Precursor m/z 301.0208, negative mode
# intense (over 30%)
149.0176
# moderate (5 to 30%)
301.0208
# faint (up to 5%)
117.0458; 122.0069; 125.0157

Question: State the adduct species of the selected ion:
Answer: [M-H]-
Question: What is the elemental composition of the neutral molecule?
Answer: C15H11ClN2OS
Question: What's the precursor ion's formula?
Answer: C15H10ClN2OS-
Question: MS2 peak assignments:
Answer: 149.0176 C7H5N2S-
Question: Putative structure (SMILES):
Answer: O=C(Cc1ccccc1Cl)Nc1nc2ccccc2s1
Question: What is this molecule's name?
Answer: N-(1,3-benzothiazol-2-yl)-2-(2-chlorophenyl)acetamide
Question: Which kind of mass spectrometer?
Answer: Orbitrap ID-X, MSn scans merged into one pseudo-MS2
Question: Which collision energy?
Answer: NCE 20/30/40/60 merged
